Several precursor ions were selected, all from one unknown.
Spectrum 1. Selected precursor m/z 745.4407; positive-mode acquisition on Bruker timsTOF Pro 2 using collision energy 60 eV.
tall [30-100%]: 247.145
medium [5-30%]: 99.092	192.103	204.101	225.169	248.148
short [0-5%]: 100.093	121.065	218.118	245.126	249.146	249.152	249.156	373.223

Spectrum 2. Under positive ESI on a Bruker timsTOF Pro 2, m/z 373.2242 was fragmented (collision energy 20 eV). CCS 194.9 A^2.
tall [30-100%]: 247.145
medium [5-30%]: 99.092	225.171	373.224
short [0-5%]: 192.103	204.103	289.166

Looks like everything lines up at 372.2167 from 745.4407 as [2M+H]+; 372.2169 from 373.2242 as [M+H]+ neutral.
Question: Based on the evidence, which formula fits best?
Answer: C20H28N4O3
Question: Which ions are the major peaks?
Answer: from the [M+H]+ precursor, 289.166 C15H21N4O2+, 247.145 C14H19N2O2+, 225.171 C11H21N4O+, 99.092 C5H11N2+
Question: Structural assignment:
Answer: C(C)(C)Cc1nc(CN2CCN(C(=O)Cc3cccc(OC)c3)CC2)no1
